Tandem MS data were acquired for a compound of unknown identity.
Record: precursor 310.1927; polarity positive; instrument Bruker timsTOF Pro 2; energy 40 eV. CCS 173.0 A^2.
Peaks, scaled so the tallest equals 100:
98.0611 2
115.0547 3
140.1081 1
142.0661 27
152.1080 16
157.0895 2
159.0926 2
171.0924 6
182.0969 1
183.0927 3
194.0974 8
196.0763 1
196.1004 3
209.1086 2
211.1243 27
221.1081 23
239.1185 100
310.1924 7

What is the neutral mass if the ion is [M+H]+? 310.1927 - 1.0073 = 309.1854 Da.
Within 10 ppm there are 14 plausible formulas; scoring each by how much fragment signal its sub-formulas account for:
C11H25ClFN7 +3.3 ppm, 45%
C19H23N3O +4.2 ppm, 99%
C9H21F2N9O +5.5 ppm, 85%
C11H27N5O3S +6.3 ppm, 75%
C12H20FN9 +9.2 ppm, 45%
Since C19H23N3O explains more fragment intensity than any rival, it was chosen (+4.2 ppm, RDBE 10).
Assigned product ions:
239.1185 C15H15N2O+, loss of pyrrolidine (C4H9N)
221.1081 C15H13N2+, loss of C4H11NO
211.1243 C14H15N2+, loss of C5H9NO
194.0974 C14H12N+, loss of C5H12N2O
171.0924 C11H11N2+, loss of C8H13NO
152.1080 C9H14NO+, loss of C10H10N2
142.0661 C10H8N+, loss of C9H16N2O
Annotation: Cc1cc2ccccc2nc1N1CCC(C(=O)N2CCCC2)C1, C19H23N3O
